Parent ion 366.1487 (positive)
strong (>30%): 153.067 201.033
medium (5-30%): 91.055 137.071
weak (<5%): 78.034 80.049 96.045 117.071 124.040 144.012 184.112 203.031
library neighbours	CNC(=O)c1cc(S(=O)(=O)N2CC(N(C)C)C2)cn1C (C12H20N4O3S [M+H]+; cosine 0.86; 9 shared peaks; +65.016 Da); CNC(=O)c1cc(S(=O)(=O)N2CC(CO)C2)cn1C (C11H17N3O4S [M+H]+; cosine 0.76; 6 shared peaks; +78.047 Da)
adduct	[M+H]+
formula	C17H23N3O4S
fragments	137.071 C7H9N2O+; 117.071 C9H9+; 91.055 C7H7+; 80.049 C5H6N+
smiles	CNC(=O)c1cc(S(=O)(=O)N(C)CC(O)Cc2ccccc2)cn1C
instrument	Bruker timsTOF Pro 2
collision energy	40 eV
ccs	183.8
